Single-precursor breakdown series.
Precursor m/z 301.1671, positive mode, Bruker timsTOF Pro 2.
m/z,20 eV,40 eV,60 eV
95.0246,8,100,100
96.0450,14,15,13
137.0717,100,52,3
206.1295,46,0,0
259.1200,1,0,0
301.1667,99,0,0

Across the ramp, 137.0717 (C7H9N2O+) is the base peak at the low end and 95.0246 (C4H3N2O+) at the high end.
Give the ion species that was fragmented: [M+H]+
What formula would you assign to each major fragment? 206.1295 C11H16N3O+; 137.0717 C7H9N2O+; 96.0450 C5H6NO+; 95.0246 C4H3N2O+
Formula: C16H20N4O2
Elucidated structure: CC(C)n1ccc(C(=O)N2CCC(Oc3cccnc3)C2)n1
